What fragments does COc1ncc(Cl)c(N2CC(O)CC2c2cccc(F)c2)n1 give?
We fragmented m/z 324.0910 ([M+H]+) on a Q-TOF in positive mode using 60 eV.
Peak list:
| m/z | rel. int. | ion |
|---|---|---|
| 109.0427 | 13 |  |
| 115.0064 | 29 |  |
| 116.0140 | 34 |  |
| 127.0550 | 32 |  |
| 128.9857 | 14 |  |
| 143.0012 | 31 |  |
| 144.0092 | 60 |  |
| 145.0453 | 11 | C10H6F+ |
| 146.0534 | 100 | C10H7F+ |
| 158.0122 | 47 |  |
| 170.0118 | 10 | C6H5ClN3O+ |
| 173.0357 | 30 |  |
Collision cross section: 167.8
